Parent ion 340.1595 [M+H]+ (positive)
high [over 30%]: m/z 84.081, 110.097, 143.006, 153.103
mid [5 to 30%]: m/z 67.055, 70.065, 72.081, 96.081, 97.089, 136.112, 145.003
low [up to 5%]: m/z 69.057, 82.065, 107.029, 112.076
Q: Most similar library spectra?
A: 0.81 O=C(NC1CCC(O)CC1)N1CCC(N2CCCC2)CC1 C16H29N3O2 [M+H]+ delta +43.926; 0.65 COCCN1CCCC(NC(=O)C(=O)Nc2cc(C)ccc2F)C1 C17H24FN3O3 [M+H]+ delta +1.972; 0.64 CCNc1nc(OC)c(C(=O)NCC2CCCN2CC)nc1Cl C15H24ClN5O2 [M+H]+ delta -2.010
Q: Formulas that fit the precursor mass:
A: C17H23ClFN3O (+2.5 ppm), C17H26ClN3S (-4.0 ppm), C14H29NO4S2 (-4.6 ppm), C14H21N5O5 (-6.0 ppm); 43 CHNOPSFCl formulas within 10 ppm
Q: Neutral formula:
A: C17H23ClFN3O
Q: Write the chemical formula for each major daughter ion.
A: 153.103 C8H13N2O+; 143.006 C7H5ClF+; 110.097 C7H12N+; 97.089 C6H11N+; 96.081 C6H10N+; 84.081 C5H10N+; 72.081 C4H10N+; 70.065 C4H8N+
Q: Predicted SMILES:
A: O=C(NCc1ccc(Cl)cc1F)N1CCC(N2CCCC2)CC1
Q: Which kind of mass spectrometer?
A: Bruker timsTOF Pro 2
Q: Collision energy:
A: 60 eV
Q: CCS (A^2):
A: 170.9
